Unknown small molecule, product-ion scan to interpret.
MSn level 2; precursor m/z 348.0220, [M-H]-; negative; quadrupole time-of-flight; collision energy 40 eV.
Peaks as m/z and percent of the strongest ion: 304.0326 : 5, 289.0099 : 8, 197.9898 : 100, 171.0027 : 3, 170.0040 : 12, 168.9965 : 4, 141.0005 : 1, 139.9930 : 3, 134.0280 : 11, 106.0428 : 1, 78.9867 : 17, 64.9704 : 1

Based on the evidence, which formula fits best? C12H15NO7S2
Which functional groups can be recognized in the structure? carboxylic acid; methoxy; sulfonamide; benzene ring
What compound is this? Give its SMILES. COc1cc(C(=O)O)ccc1S(=O)(=O)N1CCS(=O)(=O)CC1
What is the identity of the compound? 4-[(1,1-dioxo-1lambda6-thiomorpholin-4-yl)sulfonyl]-3-methoxybenzoic acid
